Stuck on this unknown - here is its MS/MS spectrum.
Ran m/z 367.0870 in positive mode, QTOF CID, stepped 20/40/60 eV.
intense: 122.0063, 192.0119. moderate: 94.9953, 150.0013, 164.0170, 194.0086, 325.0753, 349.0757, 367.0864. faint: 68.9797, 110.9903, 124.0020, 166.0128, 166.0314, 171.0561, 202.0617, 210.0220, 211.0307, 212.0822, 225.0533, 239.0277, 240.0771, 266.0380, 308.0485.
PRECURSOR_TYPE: [M+H]+. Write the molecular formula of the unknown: C18H14N4O3S. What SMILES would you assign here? Cc1nnc(-c2ccccc2NC(=O)c2nc(-c3cccs3)oc2C)o1.
